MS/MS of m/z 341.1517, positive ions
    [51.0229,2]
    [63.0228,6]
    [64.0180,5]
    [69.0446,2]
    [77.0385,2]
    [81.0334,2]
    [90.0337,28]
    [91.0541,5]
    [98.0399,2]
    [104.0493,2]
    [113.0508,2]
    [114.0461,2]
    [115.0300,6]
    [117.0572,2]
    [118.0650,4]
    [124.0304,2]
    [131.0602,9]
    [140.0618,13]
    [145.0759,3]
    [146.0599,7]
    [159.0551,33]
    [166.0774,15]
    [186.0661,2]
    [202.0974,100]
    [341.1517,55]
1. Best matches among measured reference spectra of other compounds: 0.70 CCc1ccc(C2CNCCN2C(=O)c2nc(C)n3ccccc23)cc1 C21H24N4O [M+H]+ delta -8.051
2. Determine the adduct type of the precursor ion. [M+H]+
3. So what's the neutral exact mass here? 340.1448
4. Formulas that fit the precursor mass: C17H17FN6O (-1.1 ppm), C11H22ClF5N4 (-2.6 ppm), C12H17F5N6 (+2.8 ppm); 29 CHNOPSFCl formulas within 5 ppm
5. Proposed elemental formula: C17H17FN6O
6. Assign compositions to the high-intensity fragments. 202.0974 C11H12N3O+; 166.0774 C8H9FN3+; 159.0551 C9H7N2O+; 140.0618 C6H7FN3+; 131.0602 C8H7N2+; 64.0180 C4H2N+
7. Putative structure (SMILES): c1(N2CCN(c3ncc(F)cn3)CC2)nc2ccccc2c(=O)n1C
8. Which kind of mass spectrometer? Orbitrap ID-X, MSn scans merged into one pseudo-MS2
9. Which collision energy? NCE 20/40/45/60 merged
